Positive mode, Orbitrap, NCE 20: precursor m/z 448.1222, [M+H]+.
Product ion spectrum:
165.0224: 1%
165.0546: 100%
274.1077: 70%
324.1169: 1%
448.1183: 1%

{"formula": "C22H22FNO6S", "rdbe": "12", "groups": "amide; sulfone; methoxy; benzene ring; furan; aryl fluoride", "smiles": "COc1cccc(C(=O)NCC(c2ccco2)S(=O)(=O)c2ccc(F)c(C)c2)c1OC"}
